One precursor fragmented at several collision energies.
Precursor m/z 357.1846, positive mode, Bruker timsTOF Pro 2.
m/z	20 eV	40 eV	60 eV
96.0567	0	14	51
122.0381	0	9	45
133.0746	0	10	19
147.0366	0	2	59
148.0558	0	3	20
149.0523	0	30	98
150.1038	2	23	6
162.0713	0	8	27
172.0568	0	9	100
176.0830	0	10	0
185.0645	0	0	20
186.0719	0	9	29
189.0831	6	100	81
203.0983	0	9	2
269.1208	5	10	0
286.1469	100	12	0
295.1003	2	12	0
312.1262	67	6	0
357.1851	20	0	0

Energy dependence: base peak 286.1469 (C15H17FN5+) at low CE -> 172.0568 (C11H7FN+) at high CE.
{"adduct": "[M+H]+", "fragments": "312.1262 C16H15FN5O+, 295.1003 C16H12FN4O+, 286.1469 C15H17FN5+, 269.1208 C15H14FN4+, 189.0831 C11H10FN2+, 186.0719 C12H9FN+, 185.0645 C12H8FN+, 176.0830 C9H10N3O+", "formula": "C18H21FN6O", "name": "1-{3-[1-(2-cyano-3-fluorophenyl)piperidin-3-yl]-1H-pyrazol-4-yl}-3-ethylurea", "smiles": "C1CCC(c2n[nH]cc2NC(=O)NCC)CN1c1cccc(F)c1C#N"}
